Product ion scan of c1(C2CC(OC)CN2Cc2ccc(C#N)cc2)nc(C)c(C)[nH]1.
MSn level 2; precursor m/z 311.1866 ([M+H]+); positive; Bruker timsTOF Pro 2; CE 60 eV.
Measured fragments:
+++, 30-100%: [116.0498 [C8H6N+]]
++, 5-30%: [89.0391 [C7H5+]; 97.0768 [C5H9N2+]; 147.0922 [C9H11N2+]]
+, 0-5%: [109.0769 [C6H9N2+]; 123.0922 [C7H11N2+]; 135.0925 [C8H11N2+]]
CCS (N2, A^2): 171.7
